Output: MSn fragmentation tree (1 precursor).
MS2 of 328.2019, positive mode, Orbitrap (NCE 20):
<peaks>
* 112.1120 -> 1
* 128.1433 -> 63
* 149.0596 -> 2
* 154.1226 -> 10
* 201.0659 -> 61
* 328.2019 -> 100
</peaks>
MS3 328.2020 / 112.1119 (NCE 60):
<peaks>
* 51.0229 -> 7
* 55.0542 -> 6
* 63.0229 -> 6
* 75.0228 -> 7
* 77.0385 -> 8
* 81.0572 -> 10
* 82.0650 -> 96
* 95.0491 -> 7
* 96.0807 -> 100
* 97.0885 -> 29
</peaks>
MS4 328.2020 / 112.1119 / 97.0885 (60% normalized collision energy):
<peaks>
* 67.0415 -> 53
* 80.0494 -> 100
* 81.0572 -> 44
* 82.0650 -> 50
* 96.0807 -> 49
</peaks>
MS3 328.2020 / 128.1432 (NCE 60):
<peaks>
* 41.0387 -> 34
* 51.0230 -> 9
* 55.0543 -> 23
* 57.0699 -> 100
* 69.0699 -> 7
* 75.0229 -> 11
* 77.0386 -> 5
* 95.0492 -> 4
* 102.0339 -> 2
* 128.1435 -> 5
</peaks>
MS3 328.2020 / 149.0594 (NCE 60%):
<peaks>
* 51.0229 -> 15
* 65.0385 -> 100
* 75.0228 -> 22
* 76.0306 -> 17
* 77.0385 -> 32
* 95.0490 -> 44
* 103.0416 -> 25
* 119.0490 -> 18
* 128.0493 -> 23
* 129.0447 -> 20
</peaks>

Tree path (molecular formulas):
C19H26N3O2+, minus C12H12N2O2 gives C7H14N+, minus CH3 gives C6H11N+
C19H26N3O2+, minus C11H8N2O2 gives C8H18N+
Precursor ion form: [M+H]+. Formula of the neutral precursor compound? C19H25N3O2. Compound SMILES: Cn1ccc2ccc(NC(=O)N3CCC(C(C)(C)C)C3)cc2c1=O.
